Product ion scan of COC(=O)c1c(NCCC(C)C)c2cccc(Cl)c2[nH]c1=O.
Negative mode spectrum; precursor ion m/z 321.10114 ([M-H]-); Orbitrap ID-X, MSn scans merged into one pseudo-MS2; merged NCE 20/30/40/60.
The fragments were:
289.07455 (49, C15H14ClN2O2-), 261.07979 (100, C14H14ClN2O-), 232.00439 (48), 217.01719 (9, C11H6ClN2O-), 196.02762 (9, C11H4N2O2-), 179.01412 (10), 178.00627 (7, C9H5ClNO-), 113.02716 (16)
